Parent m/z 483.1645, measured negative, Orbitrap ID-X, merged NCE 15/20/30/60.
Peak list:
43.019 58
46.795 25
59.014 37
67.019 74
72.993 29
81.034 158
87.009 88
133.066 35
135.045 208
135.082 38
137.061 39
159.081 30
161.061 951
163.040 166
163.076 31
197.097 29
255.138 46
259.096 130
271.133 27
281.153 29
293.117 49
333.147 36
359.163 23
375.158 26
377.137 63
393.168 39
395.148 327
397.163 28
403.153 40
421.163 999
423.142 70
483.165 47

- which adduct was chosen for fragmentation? [M-H]-
- Which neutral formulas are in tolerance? C23H28N6O2S2 (+0.5 ppm), C17H25ClF4N8O2 (-1.5 ppm), C26H28O9 (-3.2 ppm), C15H24F4N10O2S (-4.7 ppm); 177 CHNOPSFCl formulas within 5 ppm
- What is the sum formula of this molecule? C26H28O9
- State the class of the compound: Lipids and lipid-like molecules > Steroids and steroid derivatives > Steroid lactones
- What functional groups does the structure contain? lactone, ketone, furan, epoxide
- Connectivity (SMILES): CC1(C)OC2CC(=O)OCC23C1=C(O)C(=O)C1(C)C3CCC2(C)C(c3ccoc3)OC(=O)C3OC321
- Molecule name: Limonin diosphenol
